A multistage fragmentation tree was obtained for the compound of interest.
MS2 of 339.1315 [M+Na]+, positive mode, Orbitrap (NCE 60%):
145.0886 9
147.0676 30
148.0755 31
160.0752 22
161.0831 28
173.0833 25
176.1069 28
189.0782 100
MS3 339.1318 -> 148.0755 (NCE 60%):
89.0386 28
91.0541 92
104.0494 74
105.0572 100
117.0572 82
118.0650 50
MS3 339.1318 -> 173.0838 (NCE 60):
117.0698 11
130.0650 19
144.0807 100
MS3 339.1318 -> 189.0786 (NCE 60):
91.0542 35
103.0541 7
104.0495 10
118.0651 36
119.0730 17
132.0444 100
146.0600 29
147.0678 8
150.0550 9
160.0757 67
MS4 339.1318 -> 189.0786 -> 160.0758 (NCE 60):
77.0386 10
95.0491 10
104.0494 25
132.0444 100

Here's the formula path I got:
C17H20N2NaO4+ -(C8H10NNaO3)-> C9H10NO+
C17H20N2NaO4+ -(C6H9NNaO3)-> C11H11NO+
C17H20N2NaO4+ -(C6H9NNaO2)-> C11H11NO2+ -(CHO)-> C10H10NO+
{"formula": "C17H20N2O4", "smiles": "COc1cccc2c1N(C(=O)COCc1cc(C)on1)CCC2"}
